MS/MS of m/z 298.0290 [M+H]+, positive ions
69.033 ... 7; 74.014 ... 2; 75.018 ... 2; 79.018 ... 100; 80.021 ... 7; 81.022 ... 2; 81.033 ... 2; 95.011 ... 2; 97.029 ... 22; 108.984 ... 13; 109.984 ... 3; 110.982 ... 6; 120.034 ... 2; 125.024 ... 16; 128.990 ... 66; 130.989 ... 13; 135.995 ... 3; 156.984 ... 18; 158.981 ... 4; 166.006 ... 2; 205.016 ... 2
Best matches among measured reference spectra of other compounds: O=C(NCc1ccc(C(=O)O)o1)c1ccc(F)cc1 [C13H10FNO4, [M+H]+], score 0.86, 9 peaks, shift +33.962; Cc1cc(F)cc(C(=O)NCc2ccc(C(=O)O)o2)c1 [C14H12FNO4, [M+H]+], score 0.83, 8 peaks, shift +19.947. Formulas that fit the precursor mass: C10H10ClF2NO5 (+0.6 ppm), C10H6F2N5O2P (-3.3 ppm), C13H9ClFNO4 (+4.4 ppm), C8H15ClF3NOS2 (-6.2 ppm); 58 CHNOPSFCl formulas within 10 ppm. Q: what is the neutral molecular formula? C13H9ClFNO4. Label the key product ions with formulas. 128.990 C6H3ClF+, 97.029 C5H5O2+, 79.018 C5H3O+. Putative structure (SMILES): O=C(O)c1ccc(CNC(=O)c2cccc(F)c2Cl)o1. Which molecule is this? 5-{[(2-chloro-3-fluorophenyl)formamido]methyl}furan-2-carboxylic acid. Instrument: Bruker timsTOF Pro 2. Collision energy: 60 eV. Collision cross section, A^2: 161.0.
